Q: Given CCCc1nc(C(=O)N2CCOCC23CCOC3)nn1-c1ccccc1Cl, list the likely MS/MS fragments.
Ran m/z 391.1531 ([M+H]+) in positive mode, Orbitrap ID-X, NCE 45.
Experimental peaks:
# mz  Height  assignment
55.0539  19  C4H7+
56.0492  5  C3H6N+
57.0695  4  C4H9+
82.0647  4  C5H8N+
83.0487  100  C5H7O+
98.0597  6  C5H8NO+
126.0909  21  C7H12NO+
149.0231  29
151.0055  10
247.0745  17  C12H12ClN4+
266.0691  90
291.1011  17  C14H16ClN4O+
